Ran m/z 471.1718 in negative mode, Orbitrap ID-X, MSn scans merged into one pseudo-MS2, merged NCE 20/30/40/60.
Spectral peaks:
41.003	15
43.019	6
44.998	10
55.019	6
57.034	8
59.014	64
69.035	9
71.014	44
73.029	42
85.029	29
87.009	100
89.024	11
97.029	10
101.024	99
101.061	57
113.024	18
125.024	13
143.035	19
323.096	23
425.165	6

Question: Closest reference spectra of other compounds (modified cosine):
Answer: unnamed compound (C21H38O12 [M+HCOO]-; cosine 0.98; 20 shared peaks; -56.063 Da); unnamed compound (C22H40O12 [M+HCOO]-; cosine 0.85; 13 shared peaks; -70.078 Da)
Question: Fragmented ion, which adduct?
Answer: [M+HCOO]-
Question: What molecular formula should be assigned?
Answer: C17H30O12
Question: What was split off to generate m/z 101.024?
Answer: C14H26O11
